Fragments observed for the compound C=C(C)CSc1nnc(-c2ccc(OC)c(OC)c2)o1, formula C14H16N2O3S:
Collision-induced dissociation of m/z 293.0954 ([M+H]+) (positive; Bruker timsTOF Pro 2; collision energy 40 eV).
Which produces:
Big peaks [30-100%]:
165.055
Mid-size peaks [5-30%]:
77.039 [C6H5+]	94.042 [C6H6O+]	109.066 [C7H9O+]	122.037 [C7H6O2+]	137.060 [C8H9O2+]	163.051 [C8H7N2O2+]	164.071	178.074 [C9H10N2O2+]
Small peaks [0-5%]:
79.055 [C6H7+]	135.056
CCS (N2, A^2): 169.3
